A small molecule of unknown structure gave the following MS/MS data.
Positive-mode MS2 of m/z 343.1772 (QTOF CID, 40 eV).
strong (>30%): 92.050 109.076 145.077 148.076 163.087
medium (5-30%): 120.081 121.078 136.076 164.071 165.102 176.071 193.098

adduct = [M+H]+
neutral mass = 342.1692
precursor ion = C18H23N4O3+
fragments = 163.087 C9H11N2O+, 148.076 C9H10NO+, 145.077 C9H9N2+, 109.076 C6H9N2+, 92.050 C6H6N+
formula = C18H22N4O3
rdbe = 10
groups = amide; pyridine
name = 3-({4H,5H,6H,7H,8H-cyclohepta[d][1,2]oxazol-3-yl}formamido)-N-(6-methylpyridin-2-yl)propanamide
smiles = Cc1cccc(NC(=O)CCNC(=O)c2noc3c2CCCCC3)n1
